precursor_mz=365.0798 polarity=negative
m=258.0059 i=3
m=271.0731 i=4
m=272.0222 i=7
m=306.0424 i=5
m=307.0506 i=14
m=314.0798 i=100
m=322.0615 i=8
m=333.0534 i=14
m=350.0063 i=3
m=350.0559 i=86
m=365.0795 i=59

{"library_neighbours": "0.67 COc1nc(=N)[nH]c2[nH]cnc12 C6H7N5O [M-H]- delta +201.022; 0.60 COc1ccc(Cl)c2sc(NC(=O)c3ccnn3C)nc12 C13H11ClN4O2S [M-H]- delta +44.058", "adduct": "[M-H]-", "candidate_formulas": "C22H13F3O2 (+0.9 ppm), C11H25Cl2N2O5P (-2.0 ppm), C19H15ClN4O2 (-3.5 ppm), C10H16F2N8OS2 (+3.9 ppm), C18H20FO3PS (+4.4 ppm); 74 CHNOPSFCl formulas within 5 ppm", "formula": "C19H15ClN4O2", "fragments": "350.0559 C18H11ClN4O2-, 333.0534 C18H10ClN4O-, 314.0798 C18H10N4O2-", "rdbe": "14", "class": "Indoles and derivatives / Pyridoindoles", "groups": "amide, methoxy, benzene ring, pyridine, indole, aryl chloride", "smiles": "COc1c(Cl)cc2c([nH]c3cnccc32)c1NC(=O)c1cccnc1C", "instrument": "Orbitrap ID-X", "collision_energy": "NCE 30"}
